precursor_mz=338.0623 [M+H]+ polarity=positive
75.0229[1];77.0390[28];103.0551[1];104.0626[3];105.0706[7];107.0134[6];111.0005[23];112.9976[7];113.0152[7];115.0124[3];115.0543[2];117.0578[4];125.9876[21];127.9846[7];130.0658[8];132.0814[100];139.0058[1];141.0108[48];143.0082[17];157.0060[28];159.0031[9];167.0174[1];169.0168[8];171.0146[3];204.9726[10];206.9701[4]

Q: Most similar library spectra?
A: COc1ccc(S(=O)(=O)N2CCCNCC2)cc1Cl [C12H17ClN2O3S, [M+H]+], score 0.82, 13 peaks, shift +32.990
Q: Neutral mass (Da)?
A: 337.0539
Q: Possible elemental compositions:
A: C10H19F3NO2PS2 (+1.0 ppm), C14H12F5NOS (-2.8 ppm), C16H16ClNO3S (+3.2 ppm), C8H12ClF4N5O3 (-4.3 ppm); 95 CHNOPSFCl formulas within 10 ppm
Q: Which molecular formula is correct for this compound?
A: C16H16ClNO3S
Q: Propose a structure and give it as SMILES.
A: COc1cc(S(=O)(=O)N2CCc3ccccc3C2)ccc1Cl
Q: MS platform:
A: Bruker timsTOF Pro 2
Q: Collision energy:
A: 40 eV
Q: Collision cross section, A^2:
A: 173.8
